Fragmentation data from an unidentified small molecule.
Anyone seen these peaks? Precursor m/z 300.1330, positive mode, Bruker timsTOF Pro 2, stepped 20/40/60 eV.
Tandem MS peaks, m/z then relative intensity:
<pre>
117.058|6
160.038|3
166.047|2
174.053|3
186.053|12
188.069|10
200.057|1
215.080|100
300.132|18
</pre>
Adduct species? [M+H]+. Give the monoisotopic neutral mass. 299.1245. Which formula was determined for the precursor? C14H17F3N3O+. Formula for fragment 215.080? C10H10F3N2+. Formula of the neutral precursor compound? C14H16F3N3O. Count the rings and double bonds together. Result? 7. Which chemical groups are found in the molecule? amide, tertiary amine, pyridine, trifluoromethyl. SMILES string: FC(F)(F)c1cnc2c(c1)CN(CC(=O)NCC=C)CC2.
